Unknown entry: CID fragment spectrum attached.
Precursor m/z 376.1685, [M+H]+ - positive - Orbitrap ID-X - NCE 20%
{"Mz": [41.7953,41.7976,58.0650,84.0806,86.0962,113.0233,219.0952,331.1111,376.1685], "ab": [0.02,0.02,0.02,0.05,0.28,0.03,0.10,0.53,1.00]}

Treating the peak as [M+H]+ leaves a neutral of 376.1685 - 1.0073 = 375.1612 Da.
Taking C19H25N3O3S from the 41 candidates at 5 ppm (-1.2 ppm error, RDBE 9).
Annotated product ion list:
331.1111 C17H19N2O3S+, loss of dimethylamine or ethylamine (C2H7N)
219.0952 C12H15N2S+, loss of C7H11NO3
113.0233 C5H5O3+, loss of C14H21N3S
86.0962 C5H12N+, loss of C14H14N2O3S
84.0806 C5H10N+, loss of C14H16N2O3S
Fragment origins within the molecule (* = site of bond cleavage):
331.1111 *CCCN(C(=O)C1=COCCO1)c1nc2c(C)cc(C)cc2s1
219.0952 *CCCN(*)c1nc2c(C)cc(C)cc2s1
113.0233 *C(=O)C1=COCCO1
86.0962 *CCCN(C)C
Correct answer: Cc1cc(C)c2nc(N(CCCN(C)C)C(=O)C3=COCCO3)sc2c1 with formula C19H25N3O3S
